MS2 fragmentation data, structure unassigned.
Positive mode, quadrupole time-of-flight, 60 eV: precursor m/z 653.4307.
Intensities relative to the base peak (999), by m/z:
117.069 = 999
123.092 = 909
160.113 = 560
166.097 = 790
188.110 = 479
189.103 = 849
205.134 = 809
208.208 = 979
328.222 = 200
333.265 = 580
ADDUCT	[2M+H]+
FORMULA	C19H26N4O
SMILES	Cc1c(C(C)NC(=O)N2CCC(c3ccccc3)C2C)cnn1C
